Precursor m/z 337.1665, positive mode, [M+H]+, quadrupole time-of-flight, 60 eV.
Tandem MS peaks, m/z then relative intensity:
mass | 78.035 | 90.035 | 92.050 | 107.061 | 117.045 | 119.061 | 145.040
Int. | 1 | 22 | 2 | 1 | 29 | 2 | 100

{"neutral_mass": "336.1586", "formula": "C19H20N4O2", "rdbe": "12", "smiles": "CC(C)CC(=O)Nc1ccc(NC(=O)c2cnn3ccccc23)cc1"}
